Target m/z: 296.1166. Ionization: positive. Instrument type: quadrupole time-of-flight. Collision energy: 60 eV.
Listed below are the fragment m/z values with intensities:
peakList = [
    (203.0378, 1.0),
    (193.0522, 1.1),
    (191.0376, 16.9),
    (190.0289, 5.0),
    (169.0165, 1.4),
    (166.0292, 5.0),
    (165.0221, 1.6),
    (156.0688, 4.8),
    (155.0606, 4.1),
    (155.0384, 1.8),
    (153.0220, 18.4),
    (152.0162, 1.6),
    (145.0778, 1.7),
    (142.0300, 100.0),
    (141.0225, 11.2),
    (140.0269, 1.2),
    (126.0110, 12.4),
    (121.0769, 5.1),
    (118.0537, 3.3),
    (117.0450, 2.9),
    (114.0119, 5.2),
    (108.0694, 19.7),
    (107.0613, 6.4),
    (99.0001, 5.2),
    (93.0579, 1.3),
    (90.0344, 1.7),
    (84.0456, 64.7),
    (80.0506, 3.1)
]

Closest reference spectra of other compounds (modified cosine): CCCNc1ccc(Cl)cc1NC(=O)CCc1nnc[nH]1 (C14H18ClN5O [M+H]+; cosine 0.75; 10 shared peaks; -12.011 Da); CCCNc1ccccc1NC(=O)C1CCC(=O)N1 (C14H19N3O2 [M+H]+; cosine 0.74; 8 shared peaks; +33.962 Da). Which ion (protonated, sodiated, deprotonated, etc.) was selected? [M+H]+. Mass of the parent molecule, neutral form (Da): 295.1088. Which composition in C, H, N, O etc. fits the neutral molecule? C14H18ClN3O2. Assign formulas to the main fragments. 153.0220 C7H6ClN2+; 142.0300 C9H4NO+; 84.0456 C4H6NO+. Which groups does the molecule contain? amide, lactam, aniline nitrogen, benzene ring, aryl chloride. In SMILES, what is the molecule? CCCNc1ccc(Cl)cc1NC(=O)C1CCC(=O)N1.
